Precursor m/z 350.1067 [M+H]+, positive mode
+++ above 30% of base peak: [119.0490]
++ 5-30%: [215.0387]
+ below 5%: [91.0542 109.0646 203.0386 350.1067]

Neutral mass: 349.0997. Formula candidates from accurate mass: C10H25ClN3O4PS (+0.7 ppm), C18H15N5OS (-0.9 ppm), C9H23N3O7S2 (+4.8 ppm); 40 CHNOPSFCl formulas within 5 ppm. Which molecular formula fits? C18H15N5OS. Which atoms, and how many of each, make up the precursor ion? C18H16N5OS+. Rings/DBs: 14. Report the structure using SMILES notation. Cc1ccccc1C(=O)NCc1nnc2ccc(-c3ccsc3)nn12. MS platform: Orbitrap ID-X. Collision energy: NCE 30.
